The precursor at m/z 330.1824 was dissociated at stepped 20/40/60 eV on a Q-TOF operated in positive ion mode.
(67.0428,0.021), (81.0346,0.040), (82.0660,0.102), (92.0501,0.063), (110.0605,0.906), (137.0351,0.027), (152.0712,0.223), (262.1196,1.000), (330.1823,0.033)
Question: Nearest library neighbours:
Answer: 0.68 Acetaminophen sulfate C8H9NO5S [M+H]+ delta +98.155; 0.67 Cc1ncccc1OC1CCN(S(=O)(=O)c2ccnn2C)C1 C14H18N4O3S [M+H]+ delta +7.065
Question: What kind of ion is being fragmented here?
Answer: [M+H]+
Question: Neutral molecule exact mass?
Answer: 329.1739
Question: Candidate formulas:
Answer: C17H28ClNO3 (-2.0 ppm), C18H23N3O3 (+3.6 ppm), C14H29ClFNO4 (-5.4 ppm), C15H27N3O3S (-6.7 ppm); 34 CHNOPSFCl formulas within 10 ppm
Question: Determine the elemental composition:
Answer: C18H23N3O3
Question: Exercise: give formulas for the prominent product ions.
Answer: 262.1196 C13H16N3O3+, 152.0712 C8H10NO2+, 110.0605 C6H8NO+, 92.0501 C6H6N+, 82.0660 C5H8N+, 81.0346 C5H5O+
Question: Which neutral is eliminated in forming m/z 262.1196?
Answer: C5H8
Question: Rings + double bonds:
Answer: 9
Question: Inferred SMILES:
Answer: CC(=O)N1CC2CC2(C(=O)Nc2ccc(OC3CCCC3)nc2)C1
